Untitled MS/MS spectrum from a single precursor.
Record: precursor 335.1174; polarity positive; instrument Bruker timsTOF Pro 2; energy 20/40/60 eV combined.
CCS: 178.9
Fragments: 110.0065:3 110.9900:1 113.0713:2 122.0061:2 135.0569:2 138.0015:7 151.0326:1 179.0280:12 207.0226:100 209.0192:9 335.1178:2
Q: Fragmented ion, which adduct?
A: [M+H]+
Q: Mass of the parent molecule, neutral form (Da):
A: 334.1100
Q: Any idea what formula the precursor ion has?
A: C15H19N4O3S+
Q: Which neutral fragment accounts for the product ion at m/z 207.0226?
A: C6H12N2O
Q: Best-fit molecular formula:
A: C15H18N4O3S
Q: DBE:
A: 9
Q: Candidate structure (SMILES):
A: CC(=O)N1CCN(C(=O)c2sc3ncn(C)c(=O)c3c2C)CC1
